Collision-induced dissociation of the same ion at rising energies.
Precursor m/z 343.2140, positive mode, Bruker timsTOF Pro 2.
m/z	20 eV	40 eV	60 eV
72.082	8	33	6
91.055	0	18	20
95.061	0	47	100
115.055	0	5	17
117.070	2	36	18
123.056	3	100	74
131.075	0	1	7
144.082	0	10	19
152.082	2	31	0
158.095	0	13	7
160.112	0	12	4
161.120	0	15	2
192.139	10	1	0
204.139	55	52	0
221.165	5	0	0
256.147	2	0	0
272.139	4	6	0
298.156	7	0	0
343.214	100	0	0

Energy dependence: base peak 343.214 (C19H27N4O2+) at low CE -> 95.061 (C5H7N2+) at high CE.
adduct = [M+H]+
fragments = 204.139 C13H18NO+; 161.120 C11H15N+; 160.112 C11H14N+; 158.095 C11H12N+; 152.082 C7H10N3O+; 144.082 C10H10N+; 123.056 C6H7N2O+; 117.070 C9H9+
formula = C19H26N4O2
smiles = CCN1CCOC(CNC(=O)Cc2ccnn2C)C1c1ccccc1
